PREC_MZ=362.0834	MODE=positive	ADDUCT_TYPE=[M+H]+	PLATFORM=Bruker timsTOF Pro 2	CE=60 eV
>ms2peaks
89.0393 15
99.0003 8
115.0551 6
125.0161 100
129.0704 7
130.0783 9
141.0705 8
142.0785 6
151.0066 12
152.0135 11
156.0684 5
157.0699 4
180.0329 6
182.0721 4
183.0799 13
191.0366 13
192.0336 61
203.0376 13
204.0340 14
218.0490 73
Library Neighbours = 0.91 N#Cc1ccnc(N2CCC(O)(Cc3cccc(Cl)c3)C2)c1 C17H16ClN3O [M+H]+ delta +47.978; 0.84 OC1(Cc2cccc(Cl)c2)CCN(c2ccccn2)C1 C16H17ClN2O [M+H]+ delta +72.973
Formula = C18H17Cl2N3O
Fragments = 203.0376 C11H8ClN2+, 125.0161 C7H6Cl+, 89.0393 C7H5+
Smiles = Cc1c(Cl)cnc(N2CCC(O)(Cc3cccc(Cl)c3)C2)c1C#N
Name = 5-chloro-2-{3-[(3-chlorophenyl)methyl]-3-hydroxypyrrolidin-1-yl}-4-methylpyridine-3-carbonitrile
